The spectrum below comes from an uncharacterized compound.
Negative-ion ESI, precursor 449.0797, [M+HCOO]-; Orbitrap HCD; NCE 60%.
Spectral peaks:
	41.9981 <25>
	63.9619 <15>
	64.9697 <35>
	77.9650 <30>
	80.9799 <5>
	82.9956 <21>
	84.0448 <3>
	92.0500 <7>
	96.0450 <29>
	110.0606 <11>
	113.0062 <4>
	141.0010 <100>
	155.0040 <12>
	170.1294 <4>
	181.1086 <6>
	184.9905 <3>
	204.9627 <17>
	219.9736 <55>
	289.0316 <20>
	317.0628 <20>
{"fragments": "219.9736 C6H6NO4S2-; 141.0010 C6H5O2S-; 96.0450 C5H6NO-; 77.9650 NO2S-; 64.9697 HO2S-", "diagnostic_ions": "41.9981 = cyanate", "formula": "C14H20N4O6S2", "rdbe": "7", "smiles": "COC(=O)c1csc(S(=O)(=O)N2CCN(C(C)C(=O)NC(N)=O)CC2)c1"}
